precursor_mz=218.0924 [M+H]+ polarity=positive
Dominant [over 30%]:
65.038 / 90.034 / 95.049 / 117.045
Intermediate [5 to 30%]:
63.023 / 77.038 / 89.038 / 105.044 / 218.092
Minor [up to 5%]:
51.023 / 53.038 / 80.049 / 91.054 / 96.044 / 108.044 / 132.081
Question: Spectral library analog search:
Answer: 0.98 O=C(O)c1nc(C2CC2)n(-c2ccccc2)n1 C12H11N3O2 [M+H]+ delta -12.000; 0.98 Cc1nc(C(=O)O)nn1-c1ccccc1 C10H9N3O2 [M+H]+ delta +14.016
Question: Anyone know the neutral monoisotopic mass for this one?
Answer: 217.0851
Question: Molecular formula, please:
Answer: C11H11N3O2
Question: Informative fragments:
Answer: 77.038 = phenyl
Question: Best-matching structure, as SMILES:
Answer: CCc1nc(C(=O)O)nn1-c1ccccc1
Question: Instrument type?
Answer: Orbitrap ID-X
Question: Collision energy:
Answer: NCE 60%
